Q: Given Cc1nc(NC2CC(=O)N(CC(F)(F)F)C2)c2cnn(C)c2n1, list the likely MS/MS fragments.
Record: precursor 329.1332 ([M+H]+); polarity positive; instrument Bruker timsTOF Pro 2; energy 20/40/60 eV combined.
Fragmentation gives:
83.011[2] = C2H2F3+,
96.045[3] = C5H6NO+,
110.022[7] = C3H3F3N+,
123.067[6],
138.053[4] = C5H7F3N+,
146.042[10] = C6H6F2NO+,
147.067[16],
163.086[3],
164.094[46],
166.048[25] = C6H7F3NO+,
190.072[6],
270.097[4] = C11H11F3N5+,
287.123[9] = C11H14F3N6+,
329.134[100] = C13H16F3N6O+
